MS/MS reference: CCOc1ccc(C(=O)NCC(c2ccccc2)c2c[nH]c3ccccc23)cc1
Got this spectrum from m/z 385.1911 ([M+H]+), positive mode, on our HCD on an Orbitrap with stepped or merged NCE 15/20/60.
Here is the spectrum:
w (below 5%): 65.0382 [C5H5+]; 111.0436; 142.0648 [C10H8N+]; 166.0863 [C9H12NO2+]; 205.0884 [C15H11N+]
m (5-30%): 103.0538 [C8H7+]; 385.1908 [C25H25N2O2+]
s (above 30% of base peak): 121.0280 [C7H5O2+]; 149.0596 [C9H9O2+]; 220.1121 [C16H14N+]; 268.1331 [C17H18NO2+]
